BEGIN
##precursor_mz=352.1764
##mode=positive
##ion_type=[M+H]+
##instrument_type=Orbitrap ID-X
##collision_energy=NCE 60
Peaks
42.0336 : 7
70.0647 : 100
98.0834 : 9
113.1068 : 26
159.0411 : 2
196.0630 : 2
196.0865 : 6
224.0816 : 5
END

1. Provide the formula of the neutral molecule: C19H21N5O2
2. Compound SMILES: CN1CCN(CC(=O)N2c3ccccc3C(=O)Nc3cccnc32)CC1
3. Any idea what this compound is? pirenzepine
